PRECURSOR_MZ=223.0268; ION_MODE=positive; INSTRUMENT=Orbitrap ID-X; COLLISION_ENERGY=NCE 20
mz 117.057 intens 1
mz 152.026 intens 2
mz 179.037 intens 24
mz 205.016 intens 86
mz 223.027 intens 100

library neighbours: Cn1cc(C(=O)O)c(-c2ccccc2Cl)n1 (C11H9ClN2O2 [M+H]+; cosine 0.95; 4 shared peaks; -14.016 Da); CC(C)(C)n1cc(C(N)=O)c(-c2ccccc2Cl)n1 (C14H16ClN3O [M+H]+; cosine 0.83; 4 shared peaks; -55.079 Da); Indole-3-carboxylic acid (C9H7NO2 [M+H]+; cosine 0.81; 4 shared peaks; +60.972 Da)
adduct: [M+H]+
formula: C10H7ClN2O2
precursor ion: C10H8ClN2O2+
smiles: O=C(O)c1cn[nH]c1-c1ccccc1Cl
